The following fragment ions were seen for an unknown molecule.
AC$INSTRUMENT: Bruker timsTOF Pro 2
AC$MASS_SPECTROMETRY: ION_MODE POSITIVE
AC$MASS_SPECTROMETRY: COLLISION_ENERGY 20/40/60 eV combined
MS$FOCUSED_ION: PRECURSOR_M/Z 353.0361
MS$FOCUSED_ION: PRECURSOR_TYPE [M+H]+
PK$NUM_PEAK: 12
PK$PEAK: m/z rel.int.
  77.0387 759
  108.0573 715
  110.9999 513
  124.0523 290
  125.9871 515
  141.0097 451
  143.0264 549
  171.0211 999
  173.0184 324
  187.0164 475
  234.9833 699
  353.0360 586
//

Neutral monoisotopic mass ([M+H]+): 353.0361 - 1.0073 = 352.0288 Da
Accurate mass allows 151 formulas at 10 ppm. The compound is C15H13ClN2O4S (+1.0 ppm, 10 rings plus double bonds).
Breaking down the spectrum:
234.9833 C8H8ClO4S+, loss of C7H6N2
171.0211 C8H8ClO2+, loss of C7H6N2O2S
143.0264 C7H8ClO+, loss of C8H6N2O3S
141.0097 C7H6ClO+, loss of C8H8N2O3S
110.9999 C6H4Cl+, loss of C9H10N2O4S
77.0387 C6H5+, loss of C9H9ClN2O4S; phenyl
The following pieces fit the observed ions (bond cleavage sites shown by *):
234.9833 *S(=O)(=O)c1cc(OC)c(Cl)cc1OC
171.0211 *c1cc(OC)c(Cl)cc1OC
Conclusion: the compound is COc1cc(S(=O)(=O)n2cnc3ccccc32)c(OC)cc1Cl, formula C15H13ClN2O4S.
